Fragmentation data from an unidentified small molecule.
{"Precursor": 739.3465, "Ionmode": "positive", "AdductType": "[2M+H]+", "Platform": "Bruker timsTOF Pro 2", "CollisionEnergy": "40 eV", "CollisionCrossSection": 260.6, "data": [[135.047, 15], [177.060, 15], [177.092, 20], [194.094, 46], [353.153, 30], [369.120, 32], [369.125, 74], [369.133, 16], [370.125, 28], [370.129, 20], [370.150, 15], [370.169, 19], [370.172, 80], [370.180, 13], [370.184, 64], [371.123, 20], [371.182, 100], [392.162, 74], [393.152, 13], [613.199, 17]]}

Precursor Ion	C40H47N6O8+
Fragments	194.094 C9H12N3O2+, 177.092 C11H13O2+
Formula	C20H23N3O4
Smiles	CC(C)(CNC(=O)c1ccc(CNC(N)=O)cc1)c1ccc2c(c1)OCO2
